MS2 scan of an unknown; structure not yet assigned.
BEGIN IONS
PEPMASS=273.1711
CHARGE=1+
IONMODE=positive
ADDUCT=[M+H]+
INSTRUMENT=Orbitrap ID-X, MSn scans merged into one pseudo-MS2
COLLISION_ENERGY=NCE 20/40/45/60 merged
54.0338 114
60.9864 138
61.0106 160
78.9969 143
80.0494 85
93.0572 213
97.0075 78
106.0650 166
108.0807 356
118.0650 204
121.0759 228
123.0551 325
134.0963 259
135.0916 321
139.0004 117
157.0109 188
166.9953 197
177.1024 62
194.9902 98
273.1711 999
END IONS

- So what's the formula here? C15H20N4O
- Can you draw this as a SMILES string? CCc1cnccc1C(C)NC(=O)c1cc(C)nn1C
